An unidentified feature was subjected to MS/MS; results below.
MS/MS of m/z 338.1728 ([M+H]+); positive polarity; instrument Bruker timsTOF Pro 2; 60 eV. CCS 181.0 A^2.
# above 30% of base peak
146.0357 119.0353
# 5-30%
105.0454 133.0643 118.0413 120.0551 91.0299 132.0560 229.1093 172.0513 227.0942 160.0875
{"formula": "C17H19N7O", "smiles": "O=C(c1ccc2nncn2c1)N1CCCC1Cn1cc(C2CC2)nn1", "name": "4-cyclopropyl-1-{[(2S)-1-{[1,2,4]triazolo[4,3-a]pyridine-6-carbonyl}pyrrolidin-2-yl]methyl}-1H-1,2,3-triazole"}
